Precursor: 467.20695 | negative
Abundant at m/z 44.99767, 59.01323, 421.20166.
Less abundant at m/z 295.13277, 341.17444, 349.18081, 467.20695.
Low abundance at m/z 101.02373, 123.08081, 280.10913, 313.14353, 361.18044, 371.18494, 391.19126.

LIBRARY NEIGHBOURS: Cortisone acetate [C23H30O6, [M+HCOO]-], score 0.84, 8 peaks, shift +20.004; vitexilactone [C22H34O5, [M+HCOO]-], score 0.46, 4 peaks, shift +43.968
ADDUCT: [M+HCOO]-
FORMULA: C23H31FO6
PRECURSOR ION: C24H32FO8-
FRAGMENTS: 421.20166 C23H30FO6-, 59.01323 C2H3O2-, 44.99767 CHO2-
CLASS: Lipids and lipid-like molecules > Steroids and steroid derivatives > Pregnane steroids
NAME: Fludrocortisone acetate
SMILES: CC(=O)OCC(=O)C1(O)CCC2C3CCC4=CC(=O)CCC4(C)C3(F)C(O)CC21C
INSTRUMENT: Orbitrap ID-X
COLLISION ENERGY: merged NCE 15/20/60
